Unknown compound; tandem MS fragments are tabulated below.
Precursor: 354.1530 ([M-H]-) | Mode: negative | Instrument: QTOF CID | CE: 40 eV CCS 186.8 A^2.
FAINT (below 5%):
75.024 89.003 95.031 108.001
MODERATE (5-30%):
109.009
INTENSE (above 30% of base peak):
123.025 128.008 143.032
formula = C18H23F2NO4
groups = amide, methoxy, benzene ring, aryl fluoride
name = N-[(1R,3R)-3-ethoxy-7-oxaspiro[3.5]nonan-1-yl]-2,6-difluoro-3-methoxybenzamide
smiles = C1COCCC12C(NC(=O)c1c(F)ccc(OC)c1F)CC2OCC
